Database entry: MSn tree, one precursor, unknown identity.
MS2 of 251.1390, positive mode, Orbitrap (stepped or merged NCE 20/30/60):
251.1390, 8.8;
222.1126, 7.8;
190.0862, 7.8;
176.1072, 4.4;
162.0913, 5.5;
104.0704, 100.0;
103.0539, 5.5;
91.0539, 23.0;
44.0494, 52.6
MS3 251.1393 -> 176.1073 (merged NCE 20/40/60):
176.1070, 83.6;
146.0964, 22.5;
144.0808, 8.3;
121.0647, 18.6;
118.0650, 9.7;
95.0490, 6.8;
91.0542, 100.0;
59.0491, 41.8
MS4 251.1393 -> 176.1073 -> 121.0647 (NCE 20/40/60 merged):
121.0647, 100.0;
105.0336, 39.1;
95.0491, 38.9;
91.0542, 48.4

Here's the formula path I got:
C13H19N2O3+ -(C2H5NO2)-> C11H14NO+ -(C3H5N)-> C8H9O+
adduct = [M+H]+
formula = C13H18N2O3
smiles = COC(=O)C(C)NC(=O)C(CN)c1ccccc1
